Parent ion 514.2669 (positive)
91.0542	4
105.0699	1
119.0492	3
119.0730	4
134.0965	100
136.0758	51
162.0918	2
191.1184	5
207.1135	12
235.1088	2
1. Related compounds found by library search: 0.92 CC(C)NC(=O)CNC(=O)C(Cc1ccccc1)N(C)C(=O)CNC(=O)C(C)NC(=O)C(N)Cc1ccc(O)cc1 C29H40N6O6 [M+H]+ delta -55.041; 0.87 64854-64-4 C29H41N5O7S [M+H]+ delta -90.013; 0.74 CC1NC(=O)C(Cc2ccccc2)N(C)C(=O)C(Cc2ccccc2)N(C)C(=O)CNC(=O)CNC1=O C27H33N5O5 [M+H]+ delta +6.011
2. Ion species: [M+H]+
3. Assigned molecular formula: C26H35N5O6
4. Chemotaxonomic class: Carboxylic acids and derivatives / Amino acids, peptides, and analogues
5. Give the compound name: DAMGO
6. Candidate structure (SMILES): CC(NC(=O)C(N)Cc1ccc(O)cc1)C(=O)NCC(=O)N(C)C(Cc1ccccc1)C(=O)NCCO
7. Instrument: Orbitrap ID-X
8. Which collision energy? NCE 60
